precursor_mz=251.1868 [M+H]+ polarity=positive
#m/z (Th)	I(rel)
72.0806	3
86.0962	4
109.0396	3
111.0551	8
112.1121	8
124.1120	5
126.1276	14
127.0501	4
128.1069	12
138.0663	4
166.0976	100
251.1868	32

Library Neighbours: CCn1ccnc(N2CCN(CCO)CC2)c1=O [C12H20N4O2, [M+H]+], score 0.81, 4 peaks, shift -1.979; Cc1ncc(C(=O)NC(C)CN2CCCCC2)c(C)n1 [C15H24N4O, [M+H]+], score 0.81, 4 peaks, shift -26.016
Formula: C13H22N4O
Fragments: 166.0976 C8H12N3O+; 138.0663 C6H8N3O+; 111.0551 C5H7N2O+; 109.0396 C5H5N2O+; 86.0962 C5H12N+
Smiles: CCN(C(=O)Nc1c(C)nn(CC)c1C)C1CC1
Instrument: Orbitrap ID-X
Collision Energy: NCE 30
